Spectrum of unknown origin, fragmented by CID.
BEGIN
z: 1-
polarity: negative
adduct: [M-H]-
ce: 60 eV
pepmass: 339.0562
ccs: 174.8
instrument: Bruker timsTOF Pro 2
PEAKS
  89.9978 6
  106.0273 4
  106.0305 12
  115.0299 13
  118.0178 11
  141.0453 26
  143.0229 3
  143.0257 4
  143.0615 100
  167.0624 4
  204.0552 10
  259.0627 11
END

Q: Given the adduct [M-H]-, what is the neutral mass? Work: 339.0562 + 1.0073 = 340.0635 Da.
Accurate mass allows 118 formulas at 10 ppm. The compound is C16H12N4O3S (+1.4 ppm, 13 rings plus double bonds).
Taking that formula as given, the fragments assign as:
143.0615 C9H7N2-, loss of C7H4N2O3S
118.0178 C6H2N2O-, loss of C10H9N2O2S
115.0299 C7H3N2-, loss of C9H8N2O3S
Which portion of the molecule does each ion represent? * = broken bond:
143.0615 *Nc1cccc2cccnc12
118.0178 *c1cnc2onc(*)c2c1
It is 3-methyl-N-(quinolin-8-yl)-[1,2]oxazolo[5,4-b]pyridine-5-sulfonamide, C16H12N4O3S; SMILES string Cc1noc2ncc(S(=O)(=O)Nc3cccc4cccnc34)cc12.
